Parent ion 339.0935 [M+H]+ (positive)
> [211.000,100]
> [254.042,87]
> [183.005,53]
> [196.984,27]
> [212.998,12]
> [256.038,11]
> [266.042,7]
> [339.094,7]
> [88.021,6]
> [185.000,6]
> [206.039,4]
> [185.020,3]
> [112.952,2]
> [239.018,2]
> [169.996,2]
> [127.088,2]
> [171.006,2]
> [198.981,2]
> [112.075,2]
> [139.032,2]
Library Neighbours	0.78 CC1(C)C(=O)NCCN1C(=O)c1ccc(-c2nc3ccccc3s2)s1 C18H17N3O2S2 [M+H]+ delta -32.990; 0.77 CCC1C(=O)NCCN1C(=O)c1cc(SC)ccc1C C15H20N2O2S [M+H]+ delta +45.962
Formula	C14H18N4O2S2
Smiles	CCN1CCC(NC(=O)c2cc3sc(N(C)C)nc3s2)C1=O
Instrument	Bruker timsTOF Pro 2
Collision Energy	40 eV
Ccs	187.8
